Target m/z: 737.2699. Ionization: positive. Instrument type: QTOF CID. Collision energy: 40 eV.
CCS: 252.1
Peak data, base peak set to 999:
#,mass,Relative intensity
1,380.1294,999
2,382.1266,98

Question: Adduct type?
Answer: [2M+Na]+
Question: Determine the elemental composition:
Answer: C20H23NO3S
Question: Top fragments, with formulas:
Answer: 380.1294 C20H23NNaO3S+
